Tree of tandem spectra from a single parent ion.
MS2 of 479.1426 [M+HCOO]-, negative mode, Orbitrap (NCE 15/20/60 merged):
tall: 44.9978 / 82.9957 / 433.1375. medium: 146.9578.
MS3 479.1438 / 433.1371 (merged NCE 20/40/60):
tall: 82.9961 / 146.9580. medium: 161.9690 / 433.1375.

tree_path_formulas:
C21H27N4O5S2-, minus CH2O2 gives C20H25N4O3S2-
Question: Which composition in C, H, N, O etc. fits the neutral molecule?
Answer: C20H26N4O3S2
Question: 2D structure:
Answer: O=C(NC1CCN(c2ccccn2)CC1)C1CCCCN1S(=O)(=O)c1cccs1
